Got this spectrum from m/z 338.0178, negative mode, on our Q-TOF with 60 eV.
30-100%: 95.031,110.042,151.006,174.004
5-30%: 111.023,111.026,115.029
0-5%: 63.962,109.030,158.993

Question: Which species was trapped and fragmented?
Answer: [M-H]-
Question: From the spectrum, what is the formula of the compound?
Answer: C14H11ClFN3O2S
Question: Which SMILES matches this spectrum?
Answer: O=S(=O)(NCc1cn2cc(Cl)ccc2n1)c1ccc(F)cc1
